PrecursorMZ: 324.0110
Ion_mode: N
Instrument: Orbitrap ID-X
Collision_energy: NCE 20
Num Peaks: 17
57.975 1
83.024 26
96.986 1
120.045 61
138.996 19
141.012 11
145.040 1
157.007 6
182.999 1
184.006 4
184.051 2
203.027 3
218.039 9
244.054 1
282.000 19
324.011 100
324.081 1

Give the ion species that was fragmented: [M-H]-. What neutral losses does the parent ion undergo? C2H2O (ketene) to 282.000. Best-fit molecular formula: C12H11N3O4S2. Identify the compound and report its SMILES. CC(=O)Nc1ncc(S(=O)(=O)NC(=O)c2ccccc2)s1.
